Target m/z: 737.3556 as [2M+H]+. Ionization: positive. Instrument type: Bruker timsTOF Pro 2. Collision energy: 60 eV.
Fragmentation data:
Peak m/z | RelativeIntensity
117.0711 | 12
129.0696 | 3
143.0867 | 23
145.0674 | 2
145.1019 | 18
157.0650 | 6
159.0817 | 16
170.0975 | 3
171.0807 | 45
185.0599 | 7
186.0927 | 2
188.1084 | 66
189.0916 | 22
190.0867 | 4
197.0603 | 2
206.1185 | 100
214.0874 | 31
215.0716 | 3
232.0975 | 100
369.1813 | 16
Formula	C21H24N2O4
Fragments	232.0975 C13H14NO3+, 206.1185 C12H16NO2+, 188.1084 C12H14NO+
Smiles	O=C(O)c1ccccc1C1CCN(C(=O)NCCc2cccc(O)c2)CC1
